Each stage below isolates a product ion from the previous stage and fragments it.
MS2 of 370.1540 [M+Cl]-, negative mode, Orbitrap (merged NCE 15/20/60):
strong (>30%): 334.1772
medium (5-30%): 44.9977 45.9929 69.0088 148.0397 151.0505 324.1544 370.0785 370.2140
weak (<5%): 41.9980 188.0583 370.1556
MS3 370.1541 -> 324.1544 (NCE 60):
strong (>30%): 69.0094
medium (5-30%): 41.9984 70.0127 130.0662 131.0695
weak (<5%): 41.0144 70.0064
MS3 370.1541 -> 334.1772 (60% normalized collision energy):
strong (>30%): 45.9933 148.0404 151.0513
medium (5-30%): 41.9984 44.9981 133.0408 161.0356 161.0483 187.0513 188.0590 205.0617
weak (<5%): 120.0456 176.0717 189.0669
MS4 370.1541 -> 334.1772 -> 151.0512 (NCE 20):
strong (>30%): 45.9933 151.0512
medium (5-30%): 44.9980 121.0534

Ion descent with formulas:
C17H25ClN3O4- -(ClH)-> C17H24N3O4- -(C10H17NO2)-> C7H7N2O2-
formula: C17H25N3O4
smiles: Cc1c(NC(=O)C(C)N2CCCC(C(C)O)C2)cccc1[N+](=O)[O-]
